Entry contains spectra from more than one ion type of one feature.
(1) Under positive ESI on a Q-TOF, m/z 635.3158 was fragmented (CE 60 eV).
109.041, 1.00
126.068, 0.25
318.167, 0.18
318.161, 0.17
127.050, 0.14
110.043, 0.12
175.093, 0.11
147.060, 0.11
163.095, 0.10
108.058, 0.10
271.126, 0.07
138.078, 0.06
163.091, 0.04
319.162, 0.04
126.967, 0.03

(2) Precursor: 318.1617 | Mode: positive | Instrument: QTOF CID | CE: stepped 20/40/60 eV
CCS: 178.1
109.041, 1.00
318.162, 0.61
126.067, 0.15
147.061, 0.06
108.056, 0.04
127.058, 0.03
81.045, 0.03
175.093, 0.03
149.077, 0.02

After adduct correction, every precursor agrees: 317.1543 from 635.3158 as [2M+H]+; 317.1544 from 318.1617 as [M+H]+.
Q: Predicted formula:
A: C17H20FN3O2
Q: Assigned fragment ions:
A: from the [M+H]+ precursor, 147.061 C10H8F+
Q: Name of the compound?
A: N-{[4-(4-fluorophenyl)oxan-4-yl]methyl}-1-methyl-1H-imidazole-4-carboxamide
Q: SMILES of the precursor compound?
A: Cn1cnc(C(=O)NCC2(c3ccc(F)cc3)CCOCC2)c1
